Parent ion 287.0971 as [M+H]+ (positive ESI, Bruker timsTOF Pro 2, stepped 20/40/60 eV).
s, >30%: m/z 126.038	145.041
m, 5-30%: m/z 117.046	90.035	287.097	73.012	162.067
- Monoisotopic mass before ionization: 286.0888
- Determine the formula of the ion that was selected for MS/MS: C14H15N4OS+
- For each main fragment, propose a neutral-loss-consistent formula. 162.067 C8H8N3O+; 145.041 C8H5N2O+; 126.038 C6H8NS+; 117.046 C7H5N2+
- What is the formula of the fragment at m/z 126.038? C6H8NS+
- What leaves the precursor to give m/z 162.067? C6H7NS
- Formula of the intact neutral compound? C14H14N4OS
- rdbe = 10
- Functional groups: amide, benzene ring, pyrazole, thiazole
- Suggested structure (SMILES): Cc1cnc(C(C)NC(=O)c2cccc3cn[nH]c23)s1
